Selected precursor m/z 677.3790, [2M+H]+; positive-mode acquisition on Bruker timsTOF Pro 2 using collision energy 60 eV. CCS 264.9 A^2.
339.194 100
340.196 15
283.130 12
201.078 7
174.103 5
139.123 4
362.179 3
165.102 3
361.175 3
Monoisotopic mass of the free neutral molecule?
338.1855
Formula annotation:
C18H22N6O
Which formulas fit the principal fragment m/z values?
339.194 C18H23N6O+, 283.130 C14H15N6O+, 201.078 C10H9N4O+, 174.103 C10H12N3+, 165.102 C9H13N2O+, 139.123 C8H15N2+
Which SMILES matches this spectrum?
Cc1c(C(=O)Nc2cccc(-c3nncn3C)c2)cnn1CC(C)C
